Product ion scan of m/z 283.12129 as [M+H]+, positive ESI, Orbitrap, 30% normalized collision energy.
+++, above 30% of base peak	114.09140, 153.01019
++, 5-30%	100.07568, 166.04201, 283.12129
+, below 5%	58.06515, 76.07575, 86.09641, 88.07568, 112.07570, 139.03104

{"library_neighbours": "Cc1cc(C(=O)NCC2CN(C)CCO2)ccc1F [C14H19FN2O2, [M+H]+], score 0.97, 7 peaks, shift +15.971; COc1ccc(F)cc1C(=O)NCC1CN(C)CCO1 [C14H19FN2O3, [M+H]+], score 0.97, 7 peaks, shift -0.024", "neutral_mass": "282.1135", "candidate_formulas": "C9H16F2N4O4 (+0.2 ppm), C11H22O6S (+1.1 ppm), C14H19ClN2O2 (+1.8 ppm), C12H24ClO3P (-4.1 ppm), C13H24Cl2O2 (-4.7 ppm); 13 CHNOPSFCl formulas within 5 ppm", "formula": "C14H19ClN2O2", "fragments": "166.04201 C9H9ClN+, 153.01019 C8H6ClO+, 114.09140 C6H12NO+, 100.07568 C5H10NO+, 86.09641 C5H12N+", "diagnostic_ions": "100.07568 = methylene-morpholinium", "smiles": "Cc1ccc(C(=O)NCC2CN(C)CCO2)cc1Cl", "name": "3-chloro-4-methyl-N-[(4-methylmorpholin-2-yl)methyl]benzamide"}
